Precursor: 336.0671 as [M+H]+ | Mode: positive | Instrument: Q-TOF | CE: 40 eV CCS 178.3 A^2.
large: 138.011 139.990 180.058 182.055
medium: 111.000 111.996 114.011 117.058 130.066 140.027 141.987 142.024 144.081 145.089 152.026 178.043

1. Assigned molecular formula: C16H15Cl2N3O
2. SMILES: O=C(NC1CCN(c2cccc(Cl)c2)C1)c1ccncc1Cl
